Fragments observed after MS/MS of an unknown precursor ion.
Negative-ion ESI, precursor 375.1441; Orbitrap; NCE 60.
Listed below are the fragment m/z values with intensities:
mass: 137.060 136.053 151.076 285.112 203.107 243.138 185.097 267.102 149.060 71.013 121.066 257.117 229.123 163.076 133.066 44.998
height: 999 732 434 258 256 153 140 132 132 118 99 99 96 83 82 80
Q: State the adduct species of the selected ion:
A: [M-H]-
Q: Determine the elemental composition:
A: C20H24O7
Q: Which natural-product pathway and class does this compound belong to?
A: Terpenoids > Triterpenoids
Q: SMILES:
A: C=C1C(O)C2(O)OCC34C(CC5C(C)=CC(=O)C(O)C5(C)C23)OC(=O)CC14
Q: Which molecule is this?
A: Ailanthone
Q: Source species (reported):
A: Ailanthus altissima
